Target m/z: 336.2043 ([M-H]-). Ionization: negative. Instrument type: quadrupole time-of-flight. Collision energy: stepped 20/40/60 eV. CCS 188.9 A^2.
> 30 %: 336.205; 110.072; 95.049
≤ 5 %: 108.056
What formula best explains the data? C16H27N5O3
What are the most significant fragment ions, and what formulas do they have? 110.072 C5H8N3-; 95.049 C6H7O-
Name: 3-(1,3-dimethyl-1H-pyrazol-5-yl)-1-[2-(morpholin-4-yl)-2-(oxolan-3-yl)ethyl]urea
Tentative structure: Cc1cc(NC(=O)NCC(C2CCOC2)N2CCOCC2)n(C)n1
